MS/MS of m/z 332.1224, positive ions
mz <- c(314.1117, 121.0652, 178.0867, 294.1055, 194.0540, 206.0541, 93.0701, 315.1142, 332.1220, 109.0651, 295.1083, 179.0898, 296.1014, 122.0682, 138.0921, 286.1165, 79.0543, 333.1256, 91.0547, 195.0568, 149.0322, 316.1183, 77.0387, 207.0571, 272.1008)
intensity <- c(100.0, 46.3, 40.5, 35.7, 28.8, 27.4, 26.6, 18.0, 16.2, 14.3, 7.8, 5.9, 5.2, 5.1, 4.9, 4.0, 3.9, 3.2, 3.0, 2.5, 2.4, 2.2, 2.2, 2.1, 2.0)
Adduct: [M+H]+
Neutral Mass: 331.1144
Candidate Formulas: C17H18FN3OS (-1.0 ppm), C14H16F3N3O3 (+2.3 ppm), C12H21N5O2S2 (+4.4 ppm), C9H23ClN5O4P (-7.5 ppm), C13H24ClF2NO2S (-10.0 ppm); 58 CHNOPSFCl formulas within 10 ppm
Formula: C14H16F3N3O3
Rdbe: 7
Smiles: C(=O)(O)C1CC12CCN(C(=O)Cn1ccc(C(F)(F)F)n1)CC2
Name: 6-{2-[3-(trifluoromethyl)-1H-pyrazol-1-yl]acetyl}-6-azaspiro[2.5]octane-1-carboxylic acid
Instrument: Bruker timsTOF Pro 2
Collision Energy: 20 eV
Ccs: 170.2
